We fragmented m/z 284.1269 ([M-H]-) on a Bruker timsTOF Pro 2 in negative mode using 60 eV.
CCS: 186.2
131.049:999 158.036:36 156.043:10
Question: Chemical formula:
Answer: C13H15N7O
Question: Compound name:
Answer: N-[2-(propan-2-yl)-2H-indazol-5-yl]-2-(1H-1,2,3,4-tetrazol-1-yl)acetamide
Question: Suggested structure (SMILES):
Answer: CC(C)n1cc2cc(NC(=O)Cn3cnnn3)ccc2n1
